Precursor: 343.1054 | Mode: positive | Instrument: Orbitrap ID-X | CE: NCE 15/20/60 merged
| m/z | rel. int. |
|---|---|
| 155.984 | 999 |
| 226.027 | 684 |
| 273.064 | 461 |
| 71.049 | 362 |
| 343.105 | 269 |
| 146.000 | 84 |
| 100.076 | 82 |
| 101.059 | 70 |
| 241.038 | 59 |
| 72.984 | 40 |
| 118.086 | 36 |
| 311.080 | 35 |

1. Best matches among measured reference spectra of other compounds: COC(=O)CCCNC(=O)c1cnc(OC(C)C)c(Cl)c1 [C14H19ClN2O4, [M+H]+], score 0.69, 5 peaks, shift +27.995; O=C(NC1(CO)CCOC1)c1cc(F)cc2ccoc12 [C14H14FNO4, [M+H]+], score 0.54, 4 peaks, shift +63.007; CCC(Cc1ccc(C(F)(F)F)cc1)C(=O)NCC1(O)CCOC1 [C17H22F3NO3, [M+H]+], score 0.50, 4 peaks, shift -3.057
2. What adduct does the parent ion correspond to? [M+H]+
3. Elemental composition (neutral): C15H19ClN2O5
4. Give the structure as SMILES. COC(=O)CCCNC(=O)c1cnc(OC2CCOC2)c(Cl)c1
